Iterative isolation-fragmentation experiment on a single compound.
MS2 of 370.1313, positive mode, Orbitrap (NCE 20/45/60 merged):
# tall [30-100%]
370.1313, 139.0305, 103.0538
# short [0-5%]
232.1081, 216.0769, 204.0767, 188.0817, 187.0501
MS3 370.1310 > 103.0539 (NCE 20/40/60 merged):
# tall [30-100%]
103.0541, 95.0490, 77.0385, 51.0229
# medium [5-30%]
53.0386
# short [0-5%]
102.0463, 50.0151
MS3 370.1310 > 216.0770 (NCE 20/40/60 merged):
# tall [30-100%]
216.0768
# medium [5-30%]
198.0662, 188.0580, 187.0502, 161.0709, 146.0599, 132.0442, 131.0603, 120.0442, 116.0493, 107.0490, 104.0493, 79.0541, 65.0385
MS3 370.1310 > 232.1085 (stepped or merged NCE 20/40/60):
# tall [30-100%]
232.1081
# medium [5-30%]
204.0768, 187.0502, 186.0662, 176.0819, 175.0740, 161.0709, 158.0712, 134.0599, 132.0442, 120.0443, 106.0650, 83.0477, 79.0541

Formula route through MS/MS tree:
C20H21ClN3O2+ -(C12H14ClN3O2)-> C8H7+
C20H21ClN3O2+ -(C9H11Cl)-> C11H10N3O2+
C20H21ClN3O2+ -(C8H7Cl)-> C12H14N3O2+
1. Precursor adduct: [M+H]+
2. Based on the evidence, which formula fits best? C20H20ClN3O2
3. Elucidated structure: c1(=O)c(NCCc2ccc(Cl)cc2)nccn1-c1ccccc1OCC
